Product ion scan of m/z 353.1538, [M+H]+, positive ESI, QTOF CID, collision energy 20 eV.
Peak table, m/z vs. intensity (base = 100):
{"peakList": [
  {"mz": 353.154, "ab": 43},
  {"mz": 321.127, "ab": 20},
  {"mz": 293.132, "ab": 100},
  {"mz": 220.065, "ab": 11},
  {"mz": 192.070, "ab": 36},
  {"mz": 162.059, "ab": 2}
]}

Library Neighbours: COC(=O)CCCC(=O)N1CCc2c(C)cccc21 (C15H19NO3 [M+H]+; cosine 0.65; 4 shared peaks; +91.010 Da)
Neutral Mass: 352.1457
Candidate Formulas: C17H24N2O4S (+2.4 ppm), C15H26F2N2OS2 (+3.0 ppm), C19H22F2O4 (-5.9 ppm), C19H25ClO4 (+6.8 ppm); 70 CHNOPSFCl formulas within 10 ppm
Formula: C17H24N2O4S
Fragments: 321.127 C16H21N2O3S+; 293.132 C15H21N2O2S+; 192.070 C7H14NO3S+
Neutral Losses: CH4O (methanol) to 321.127
Smiles: COC(=O)C1(C)CCCN(S(=O)(=O)N2CCc3ccccc3C2)C1
